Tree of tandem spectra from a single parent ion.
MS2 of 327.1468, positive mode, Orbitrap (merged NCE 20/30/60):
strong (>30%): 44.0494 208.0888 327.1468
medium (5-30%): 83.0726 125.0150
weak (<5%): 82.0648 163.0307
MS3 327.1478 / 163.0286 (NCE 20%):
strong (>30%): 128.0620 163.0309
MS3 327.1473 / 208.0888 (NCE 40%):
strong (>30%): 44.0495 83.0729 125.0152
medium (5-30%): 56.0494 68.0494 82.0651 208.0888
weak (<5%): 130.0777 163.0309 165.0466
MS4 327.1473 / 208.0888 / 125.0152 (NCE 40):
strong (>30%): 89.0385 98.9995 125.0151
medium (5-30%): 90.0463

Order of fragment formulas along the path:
C16H24ClN2O3+, minus C4H9NO3 gives C12H15ClN+, minus C5H9N gives C7H6Cl+
- Determine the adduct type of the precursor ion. [M+H]+
- Molecular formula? C16H23ClN2O3
- Structural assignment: c1ccc(Cl)cc1C(OCCNC(=O)OC)C1CCCNC1
